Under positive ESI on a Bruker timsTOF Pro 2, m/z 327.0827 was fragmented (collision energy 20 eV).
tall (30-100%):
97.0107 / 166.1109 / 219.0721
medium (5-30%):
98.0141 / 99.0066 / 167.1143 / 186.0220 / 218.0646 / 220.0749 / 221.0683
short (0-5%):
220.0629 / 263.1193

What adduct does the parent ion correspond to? [M+H]+
State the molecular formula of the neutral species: C14H18N2O3S2
Product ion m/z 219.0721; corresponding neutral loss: C2H6NO2S
Identity: 2-methoxy-N,N-dimethyl-4-{[(thiophen-3-yl)methyl]amino}benzene-1-sulfonamide
Predicted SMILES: COc1cc(NCc2ccsc2)ccc1S(=O)(=O)N(C)C
